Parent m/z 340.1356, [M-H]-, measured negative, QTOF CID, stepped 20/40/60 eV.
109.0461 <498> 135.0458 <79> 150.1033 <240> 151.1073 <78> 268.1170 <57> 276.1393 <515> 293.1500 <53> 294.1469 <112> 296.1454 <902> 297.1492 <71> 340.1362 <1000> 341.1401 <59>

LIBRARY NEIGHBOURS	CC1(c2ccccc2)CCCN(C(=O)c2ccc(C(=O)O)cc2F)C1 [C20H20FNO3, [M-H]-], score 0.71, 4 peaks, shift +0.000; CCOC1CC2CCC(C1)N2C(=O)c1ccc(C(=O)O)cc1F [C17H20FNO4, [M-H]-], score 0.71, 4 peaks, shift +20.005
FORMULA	C20H20FNO3
NEUTRAL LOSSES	CO2 (carbon dioxide) to 296.1454
SMILES	C1CC(Cc2cccc(F)c2)(NC(=O)c2cccc(CC(=O)O)c2)C1
